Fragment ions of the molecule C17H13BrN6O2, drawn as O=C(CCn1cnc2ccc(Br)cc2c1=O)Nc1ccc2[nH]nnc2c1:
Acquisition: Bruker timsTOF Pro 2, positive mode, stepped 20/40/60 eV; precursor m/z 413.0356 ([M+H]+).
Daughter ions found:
- s above 30% of base peak: 224.966 [C8H6BrN2O+]; 278.977 [C11H8BrN2O2+]; 189.078 [C9H9N4O+]; 105.045
- m 5-30%: 107.061; 413.036 [C17H14BrN6O2+]; 161.046 [C7H5N4O+]; 135.066 [C6H7N4+]; 80.050
CCS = 194.9
